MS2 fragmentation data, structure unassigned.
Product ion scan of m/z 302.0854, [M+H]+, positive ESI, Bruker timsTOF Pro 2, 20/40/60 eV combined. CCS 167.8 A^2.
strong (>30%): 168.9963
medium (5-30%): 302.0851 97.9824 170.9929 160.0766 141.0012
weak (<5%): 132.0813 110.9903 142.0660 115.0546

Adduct [M+H]+ -> M = 302.0854 - 1.0073 = 301.0781 Da
Taking C16H15NO3S from the 44 candidates at 10 ppm (+2.9 ppm error, RDBE 10).
Here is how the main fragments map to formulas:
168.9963 C7H5O3S+, loss of C9H11N
160.0766 C10H10NO+, loss of C6H6O2S
141.0012 C6H5O2S+, loss of C10H11NO
132.0813 C9H10N+, loss of C7H6O3S
110.9903 C5H3OS+, loss of C11H13NO2
97.9824 C4H2OS+, loss of C12H14NO2
Annotation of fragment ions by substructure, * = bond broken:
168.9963 *C(=O)c1ccc(C(=O)OC)s1
160.0766 *C(=O)N1c2ccccc2CC1C
141.0012 *c1ccc(C(=O)OC)s1
132.0813 *N1c2ccccc2CC1C
We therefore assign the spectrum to COC(=O)c1ccc(C(=O)N2c3ccccc3CC2C)s1, a compound of formula C16H15NO3S.
